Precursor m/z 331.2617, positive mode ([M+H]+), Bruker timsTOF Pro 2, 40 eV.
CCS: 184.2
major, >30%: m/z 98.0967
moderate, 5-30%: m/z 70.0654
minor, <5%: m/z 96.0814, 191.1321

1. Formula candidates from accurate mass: C15H31FN6O (+0.3 ppm), C17H35ClN4 (-1.8 ppm), C18H30N6 (+3.7 ppm), C15H34N6S (-6.5 ppm); 8 CHNOPSFCl formulas within 10 ppm
2. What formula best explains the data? C18H30N6
3. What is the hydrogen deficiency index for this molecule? 7
4. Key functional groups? tertiary amine, piperidine, piperazine, pyrimidine
5. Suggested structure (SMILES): CN1CCCC(N2CCN(c3cc(NCC4CC4)ncn3)CC2)C1
6. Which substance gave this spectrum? N-(cyclopropylmethyl)-6-[4-(1-methylpiperidin-3-yl)piperazin-1-yl]pyrimidin-4-amine
